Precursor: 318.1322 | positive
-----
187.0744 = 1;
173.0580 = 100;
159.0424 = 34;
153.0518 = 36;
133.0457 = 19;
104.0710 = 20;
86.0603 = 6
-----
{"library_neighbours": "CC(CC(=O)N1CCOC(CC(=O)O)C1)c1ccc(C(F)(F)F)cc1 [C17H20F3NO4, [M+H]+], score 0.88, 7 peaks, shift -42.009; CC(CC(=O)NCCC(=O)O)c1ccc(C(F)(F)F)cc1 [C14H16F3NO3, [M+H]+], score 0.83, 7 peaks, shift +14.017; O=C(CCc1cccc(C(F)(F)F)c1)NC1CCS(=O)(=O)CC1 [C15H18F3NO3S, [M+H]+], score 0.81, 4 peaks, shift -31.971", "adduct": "[M+H]+", "neutral_mass": "317.1239", "candidate_formulas": "C12H19F4NO4 (-0.3 ppm), C10H24NO8P (+3.1 ppm), C15H18F3NO3 (+3.3 ppm); 45 CHNOPSFCl formulas within 10 ppm", "formula": "C15H18F3NO3", "fragments": "173.0580 C9H8F3+; 159.0424 C8H6F3+; 104.0710 C4H10NO2+", "smiles": "CC(CC(=O)N(C)CCC(=O)O)c1cccc(C(F)(F)F)c1", "name": "3-{N-methyl-3-[3-(trifluoromethyl)phenyl]butanamido}propanoic acid", "instrument": "Bruker timsTOF Pro 2", "collision_energy": "40 eV", "ccs": "162.7"}
